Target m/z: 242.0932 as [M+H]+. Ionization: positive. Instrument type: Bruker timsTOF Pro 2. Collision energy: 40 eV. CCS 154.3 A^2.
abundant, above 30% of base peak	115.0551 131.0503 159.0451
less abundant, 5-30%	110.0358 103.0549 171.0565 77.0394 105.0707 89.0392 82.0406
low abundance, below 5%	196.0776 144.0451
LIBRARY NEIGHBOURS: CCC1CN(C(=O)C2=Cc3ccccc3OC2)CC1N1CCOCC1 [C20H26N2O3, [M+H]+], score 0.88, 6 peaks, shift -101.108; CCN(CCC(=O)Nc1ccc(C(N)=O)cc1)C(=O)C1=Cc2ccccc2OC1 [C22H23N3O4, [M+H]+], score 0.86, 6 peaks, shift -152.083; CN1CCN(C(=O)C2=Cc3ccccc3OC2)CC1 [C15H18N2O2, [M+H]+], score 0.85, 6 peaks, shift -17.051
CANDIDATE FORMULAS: C7H17Cl2N5 (-0.7 ppm), C13H11N3O2 (+3.3 ppm), C11H16NO3P (-3.6 ppm), C7H13F2N3O4 (-6.2 ppm); 14 CHNOPSFCl formulas within 10 ppm
FORMULA: C13H11N3O2
DIAGNOSTIC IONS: 77.0394 = phenyl
SMILES: O=C(Nc1cc[nH]n1)C1=Cc2ccccc2OC1
